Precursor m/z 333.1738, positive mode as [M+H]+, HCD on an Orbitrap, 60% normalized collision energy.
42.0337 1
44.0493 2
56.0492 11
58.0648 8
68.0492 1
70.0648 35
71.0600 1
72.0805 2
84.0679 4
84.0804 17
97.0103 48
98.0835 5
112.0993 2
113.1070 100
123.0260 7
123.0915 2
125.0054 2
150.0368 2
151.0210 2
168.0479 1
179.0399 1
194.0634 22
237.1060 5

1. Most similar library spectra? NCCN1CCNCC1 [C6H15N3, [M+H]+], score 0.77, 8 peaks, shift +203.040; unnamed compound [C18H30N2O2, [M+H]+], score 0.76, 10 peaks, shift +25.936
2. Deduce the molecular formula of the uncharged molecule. C17H24N4OS
3. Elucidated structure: Cc1cc(C)n(CCN2CCN(C(=O)Cc3cccs3)CC2)n1
